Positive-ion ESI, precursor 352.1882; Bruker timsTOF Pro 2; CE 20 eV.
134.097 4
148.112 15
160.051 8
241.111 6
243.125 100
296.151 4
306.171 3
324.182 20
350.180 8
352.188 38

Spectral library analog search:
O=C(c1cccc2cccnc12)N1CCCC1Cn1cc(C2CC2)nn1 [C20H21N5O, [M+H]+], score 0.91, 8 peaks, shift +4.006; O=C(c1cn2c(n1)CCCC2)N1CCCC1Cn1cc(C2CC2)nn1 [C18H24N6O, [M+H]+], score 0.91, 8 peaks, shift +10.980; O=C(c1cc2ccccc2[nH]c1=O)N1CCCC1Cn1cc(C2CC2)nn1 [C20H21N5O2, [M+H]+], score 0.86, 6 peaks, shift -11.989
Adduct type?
[M+H]+
What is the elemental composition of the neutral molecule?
C18H21N7O
Precursor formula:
C18H22N7O+
Major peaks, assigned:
243.125 C13H15N4O+; 241.111 C13H13N4O+; 160.051 C8H6N3O+
Give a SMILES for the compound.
Cc1nc2c(C(=O)N3CCCC3Cn3cc(C4CC4)nn3)ccnc2[nH]1
